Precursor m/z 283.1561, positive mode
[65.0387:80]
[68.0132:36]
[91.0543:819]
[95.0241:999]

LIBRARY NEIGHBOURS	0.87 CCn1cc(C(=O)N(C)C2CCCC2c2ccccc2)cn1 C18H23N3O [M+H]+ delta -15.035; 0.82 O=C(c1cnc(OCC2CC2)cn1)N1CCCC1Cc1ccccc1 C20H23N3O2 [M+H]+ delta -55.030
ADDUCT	[M+H]+
FORMULA	C16H18N4O
SMILES	n1c(Cc2ccccc2)noc1-c1cnn(CC(C)C)c1
NAME	3-benzyl-5-[1-(2-methylpropyl)-1H-pyrazol-4-yl]-1,2,4-oxadiazole
INSTRUMENT	Bruker timsTOF Pro 2
COLLISION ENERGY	60 eV
CCS	171.2
